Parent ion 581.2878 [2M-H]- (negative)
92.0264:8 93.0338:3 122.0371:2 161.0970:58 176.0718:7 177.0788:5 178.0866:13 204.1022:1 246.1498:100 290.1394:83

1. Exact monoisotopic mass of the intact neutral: 291.1471
2. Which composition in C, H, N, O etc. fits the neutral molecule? C16H21NO4
3. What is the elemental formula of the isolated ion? C32H41N2O8-
4. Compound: 2-{[3-(cyclopentyloxy)phenyl]formamido}butanoic acid
5. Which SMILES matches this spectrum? CCC(NC(=O)c1cccc(OC2CCCC2)c1)C(=O)O
6. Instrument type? Bruker timsTOF Pro 2
7. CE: 60 eV
8. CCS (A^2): 238.3
